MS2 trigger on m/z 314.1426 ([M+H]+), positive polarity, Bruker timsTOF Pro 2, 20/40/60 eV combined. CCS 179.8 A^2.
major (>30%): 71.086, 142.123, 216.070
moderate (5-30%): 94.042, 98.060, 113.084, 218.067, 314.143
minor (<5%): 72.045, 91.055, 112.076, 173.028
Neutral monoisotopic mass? 313.1348
What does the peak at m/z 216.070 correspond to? C9H14NO3S+
Q: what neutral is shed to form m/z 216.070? C6H10O
Give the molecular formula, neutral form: C15H23NO4S
Index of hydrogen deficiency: 5
Give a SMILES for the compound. CCC(C)(C)C(=O)NCCOc1ccc(S(C)(=O)=O)cc1
What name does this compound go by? N-[2-(4-methanesulfonylphenoxy)ethyl]-2,2-dimethylbutanamide
